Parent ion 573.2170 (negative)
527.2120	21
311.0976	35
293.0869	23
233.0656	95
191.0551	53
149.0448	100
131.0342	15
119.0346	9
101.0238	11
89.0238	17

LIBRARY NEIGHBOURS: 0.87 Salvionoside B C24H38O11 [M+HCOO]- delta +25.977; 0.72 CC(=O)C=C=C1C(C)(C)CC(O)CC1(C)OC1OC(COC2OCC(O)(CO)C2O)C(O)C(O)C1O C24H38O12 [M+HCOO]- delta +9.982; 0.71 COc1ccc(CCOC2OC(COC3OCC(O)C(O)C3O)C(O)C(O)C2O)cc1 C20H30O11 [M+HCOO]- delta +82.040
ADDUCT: [M+HCOO]-
FORMULA: C25H36O12
RDBE: 8
GROUPS: alcohol; glycoside; alkyne
SMILES: OCC=CC#CC#CC=CCCC(CCO)OC1OC(CO)C(O)C(O)C1OC1OCC(O)C(O)C1O
NAME: Coreoside b
INSTRUMENT: Orbitrap ID-X
COLLISION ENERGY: NCE 15%
